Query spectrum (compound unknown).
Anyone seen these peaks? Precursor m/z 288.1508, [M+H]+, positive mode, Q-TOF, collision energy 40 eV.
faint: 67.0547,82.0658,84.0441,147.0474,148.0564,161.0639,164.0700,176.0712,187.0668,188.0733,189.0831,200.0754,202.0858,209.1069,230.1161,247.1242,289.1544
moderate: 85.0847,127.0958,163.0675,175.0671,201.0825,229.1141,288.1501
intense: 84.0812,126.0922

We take [M+H]+, so the intact neutral weighs 288.1508 - 1.0073 = 287.1435 Da.
Mass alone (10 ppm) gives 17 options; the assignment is C16H18FN3O, error +0.5 ppm, RDBE 9.
Which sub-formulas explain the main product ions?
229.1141 C14H14FN2+, loss of C2H5NO
175.0671 C10H8FN2+, loss of C6H11NO
163.0675 C9H8FN2+, loss of C7H11NO
126.0922 C7H12NO+, loss of C9H7FN2
84.0812 C5H10N+, loss of C11H9FN2O; tetrahydropyridinium (piperidine type)
Note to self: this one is CC(=O)NC1CCCN(c2ccnc3cc(F)ccc23)C1, C16H18FN3O.
